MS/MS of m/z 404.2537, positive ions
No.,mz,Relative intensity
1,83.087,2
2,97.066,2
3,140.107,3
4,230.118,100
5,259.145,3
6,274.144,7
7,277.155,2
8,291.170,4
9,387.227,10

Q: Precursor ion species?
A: [M+NH4]+
Q: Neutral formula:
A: C22H30N2O4
Q: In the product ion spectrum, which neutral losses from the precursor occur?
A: H3N (ammonia from the adduct) to 387.227
Q: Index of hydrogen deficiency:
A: 9
Q: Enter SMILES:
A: O=C(Nc1cccc(C(=O)N2CCOC3(CCOCC3)C2)c1)C1CCCCC1
Q: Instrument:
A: Bruker timsTOF Pro 2
Q: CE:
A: 40 eV
Q: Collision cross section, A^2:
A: 294.8
